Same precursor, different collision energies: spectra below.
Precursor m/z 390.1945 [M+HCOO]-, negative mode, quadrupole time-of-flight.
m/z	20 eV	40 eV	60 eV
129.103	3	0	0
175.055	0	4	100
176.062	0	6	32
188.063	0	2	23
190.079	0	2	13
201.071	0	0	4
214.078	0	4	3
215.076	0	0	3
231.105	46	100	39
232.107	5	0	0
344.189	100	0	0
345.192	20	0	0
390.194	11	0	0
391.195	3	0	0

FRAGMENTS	344.189 C18H23FN5O-; 231.105 C12H12FN4-; 190.079 C10H9FN3-; 188.063 C10H7FN3-; 176.062 C9H7FN3-
FORMULA	C18H24FN5O
SMILES	C1CC(NC(=O)NC(C)(C)CC)Cn2c1nnc2-c1ccc(F)cc1
